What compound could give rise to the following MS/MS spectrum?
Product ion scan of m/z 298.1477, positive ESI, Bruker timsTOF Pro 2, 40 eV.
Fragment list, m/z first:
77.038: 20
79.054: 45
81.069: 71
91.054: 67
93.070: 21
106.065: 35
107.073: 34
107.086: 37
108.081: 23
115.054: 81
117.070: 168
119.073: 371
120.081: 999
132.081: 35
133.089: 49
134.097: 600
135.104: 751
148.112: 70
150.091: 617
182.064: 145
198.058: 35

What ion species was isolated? [M+H]+
Top-ranked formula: C15H23NO3S
What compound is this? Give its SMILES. O1CCCCC1CS(=O)(=O)Nc1c(C)cccc1CC
Chemical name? N-(2-ethyl-6-methylphenyl)-1-(oxan-2-yl)methanesulfonamide
